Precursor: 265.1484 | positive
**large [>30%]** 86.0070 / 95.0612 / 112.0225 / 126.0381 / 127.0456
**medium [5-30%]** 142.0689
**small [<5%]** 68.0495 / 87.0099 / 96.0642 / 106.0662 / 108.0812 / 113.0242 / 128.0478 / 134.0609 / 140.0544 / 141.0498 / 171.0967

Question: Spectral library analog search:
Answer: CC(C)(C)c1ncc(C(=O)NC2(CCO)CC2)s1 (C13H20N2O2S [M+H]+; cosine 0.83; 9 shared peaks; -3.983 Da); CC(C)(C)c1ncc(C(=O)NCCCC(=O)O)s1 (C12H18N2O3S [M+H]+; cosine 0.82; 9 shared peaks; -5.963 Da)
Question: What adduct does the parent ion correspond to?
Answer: [M+H]+
Question: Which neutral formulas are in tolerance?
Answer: C13H20N4S (+1.0 ppm), C12H24O4S (+6.0 ppm), C5H16F4N8 (-8.6 ppm), C13H17FN4O (+9.4 ppm); 12 CHNOPSFCl formulas within 10 ppm
Question: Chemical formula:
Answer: C13H20N4S
Question: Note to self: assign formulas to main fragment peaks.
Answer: 142.0689 C7H12NS+; 127.0456 C6H9NS+; 126.0381 C6H8NS+; 95.0612 C5H7N2+; 86.0070 C3H4NS+
Question: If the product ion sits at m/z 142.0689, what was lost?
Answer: C6H9N3
Question: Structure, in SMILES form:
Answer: CC(NCc1cnc(C(C)(C)C)s1)c1cn[nH]c1
Question: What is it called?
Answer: [(2-tert-butyl-1,3-thiazol-5-yl)methyl][1-(1H-pyrazol-4-yl)ethyl]amine
Question: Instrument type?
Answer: Bruker timsTOF Pro 2
Question: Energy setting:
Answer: 60 eV
Question: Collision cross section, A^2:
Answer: 160.5
